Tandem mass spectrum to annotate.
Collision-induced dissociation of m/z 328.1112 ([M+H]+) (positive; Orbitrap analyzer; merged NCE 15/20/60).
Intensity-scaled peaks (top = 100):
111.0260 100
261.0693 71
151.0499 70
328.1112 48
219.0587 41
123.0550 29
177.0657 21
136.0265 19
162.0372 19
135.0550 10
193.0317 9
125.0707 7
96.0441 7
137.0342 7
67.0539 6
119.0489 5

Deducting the [M+H]+ adduct from the precursor gives 328.1112 - 1.0073 = 327.1039 Da.
Considering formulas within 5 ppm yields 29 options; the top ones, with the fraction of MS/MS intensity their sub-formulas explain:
C17H17N3O2S -0.7 ppm, 100%
C8H19FN7O2PS -1.0 ppm, 100%
C9H19ClFN7OS -1.6 ppm, 86%
C14H18FN3O3S -4.2 ppm, 100%
Candidate C17H17N3O2S preferred (-0.7 ppm, RDBE 11); candidates such as C14H18FN3O3S achieve the same coverage only with more heteroatom kinds.
Key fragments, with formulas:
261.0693 C13H13N2O2S+, loss of C4H5N
219.0587 C11H11N2OS+, loss of C6H7NO
177.0657 C9H9N2O2+, loss of C8H9NS
162.0372 C9H8NS+, loss of C8H10N2O2
151.0499 C7H7N2O2+, loss of C10H11NS
136.0265 C6H4N2O2+, loss of C11H14NS
135.0550 C7H7N2O+, loss of C10H11NOS
123.0550 C6H7N2O+, loss of C11H11NOS
111.0260 C6H7S+, loss of C11H11N3O2
The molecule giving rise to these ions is COc1ccc(NC(=O)CC(c2ccsc2)n2cccc2)cn1 (C17H17N3O2S).
